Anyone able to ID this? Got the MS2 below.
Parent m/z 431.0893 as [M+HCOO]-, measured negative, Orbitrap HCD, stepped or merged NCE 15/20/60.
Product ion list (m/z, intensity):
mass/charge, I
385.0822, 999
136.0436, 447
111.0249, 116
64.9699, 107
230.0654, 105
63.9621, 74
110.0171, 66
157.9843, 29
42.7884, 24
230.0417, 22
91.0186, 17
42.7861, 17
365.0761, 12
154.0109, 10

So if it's [M+HCOO]-, the molecule itself is 431.0893 - 44.9982 = 386.0911 Da.
Accurate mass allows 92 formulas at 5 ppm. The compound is C17H17F3N2O3S (-0.3 ppm, 9 rings plus double bonds).
The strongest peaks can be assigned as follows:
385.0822 C17H16F3N2O3S-, loss of formic acid from the adduct (CH2O2)
230.0654 C10H13FNO2S-, loss of C8H5F2NO3
136.0436 C4H10NO2S-, loss of C14H8F3NO3
64.9699 HO2S-, loss of C18H17F3N2O3
63.9621 O2S-, loss of C18H18F3N2O3
Structural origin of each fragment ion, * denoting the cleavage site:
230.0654 *c1cc(S(=O)(=O)NC(C)CC)ccc1F
136.0436 *S(=O)(=O)NC(C)CC
The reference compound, CCC(C)NS(=O)(=O)c1ccc(F)c(C(=O)Nc2ccc(F)c(F)c2)c1, has the formula C17H17F3N2O3S.
